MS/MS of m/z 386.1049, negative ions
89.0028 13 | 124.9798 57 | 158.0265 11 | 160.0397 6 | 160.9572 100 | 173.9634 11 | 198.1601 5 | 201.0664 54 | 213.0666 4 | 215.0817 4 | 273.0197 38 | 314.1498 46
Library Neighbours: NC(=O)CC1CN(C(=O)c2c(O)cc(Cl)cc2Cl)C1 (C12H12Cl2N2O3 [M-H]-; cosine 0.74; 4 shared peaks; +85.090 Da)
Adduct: [M-H]-
Candidate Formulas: C13H23F6NOS2 (-0.9 ppm), C17H23Cl2N3O3 (+1.4 ppm), C15H21N3O7S (+5.6 ppm), C17H18N5O4P (+6.6 ppm); 129 CHNOPSFCl formulas within 10 ppm
Formula: C17H23Cl2N3O3
Fragments: 314.1498 C17H20N3O3-; 273.0197 C11H11Cl2N2O2-; 201.0664 C11H9N2O2-; 160.9572 C6H3Cl2O-; 124.9798 C6H2ClO-
Groups: amide; phenol; tertiary amine; benzene ring; piperazine; aryl chloride
Smiles: CCC(C)NC(=O)CN1CCN(C(=O)c2c(O)cc(Cl)cc2Cl)CC1
Name: N-(butan-2-yl)-2-[4-(2,4-dichloro-6-hydroxybenzoyl)piperazin-1-yl]acetamide
Instrument: Bruker timsTOF Pro 2
Collision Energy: 60 eV
Ccs: 187.3
